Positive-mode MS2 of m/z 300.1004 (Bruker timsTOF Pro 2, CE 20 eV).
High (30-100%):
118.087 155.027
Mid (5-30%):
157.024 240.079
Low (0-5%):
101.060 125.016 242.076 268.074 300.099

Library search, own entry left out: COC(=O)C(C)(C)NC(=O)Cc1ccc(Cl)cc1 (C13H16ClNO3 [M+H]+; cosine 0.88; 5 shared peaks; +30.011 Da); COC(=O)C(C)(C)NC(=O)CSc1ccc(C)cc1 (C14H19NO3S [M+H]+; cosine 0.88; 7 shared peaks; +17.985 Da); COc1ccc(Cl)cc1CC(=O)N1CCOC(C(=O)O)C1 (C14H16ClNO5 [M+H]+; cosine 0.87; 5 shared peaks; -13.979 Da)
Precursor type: [M+H]+
What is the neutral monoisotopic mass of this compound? 299.0924
Formula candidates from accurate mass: C14H18ClNO4 (+2.3 ppm), C12H14F5NO2 (-4.5 ppm), C10H16F3N3O2S (+5.3 ppm), C15H16F3NS (-8.1 ppm); 43 CHNOPSFCl formulas within 10 ppm
Deduce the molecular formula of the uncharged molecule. C14H18ClNO4
What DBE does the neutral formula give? 6
Name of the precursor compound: methyl 2-[2-(5-chloro-2-methoxyphenyl)acetamido]-2-methylpropanoate
Enter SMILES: COC(=O)C(C)(C)NC(=O)Cc1cc(Cl)ccc1OC
